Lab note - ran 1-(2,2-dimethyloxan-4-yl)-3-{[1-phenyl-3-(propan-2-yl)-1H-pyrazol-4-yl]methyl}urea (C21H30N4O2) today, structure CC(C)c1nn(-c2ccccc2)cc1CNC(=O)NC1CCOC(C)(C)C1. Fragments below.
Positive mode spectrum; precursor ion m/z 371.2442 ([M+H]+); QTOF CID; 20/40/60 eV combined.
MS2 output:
strong (>30%): 157.077 [C10H9N2+] 187.123 [C12H15N2+] 199.124 [C13H15N2+] 242.129 [C14H16N3O+] 371.245 [C21H31N4O2+]
medium (5-30%): 200.082 [C11H10N3O+]
CCS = 204.5
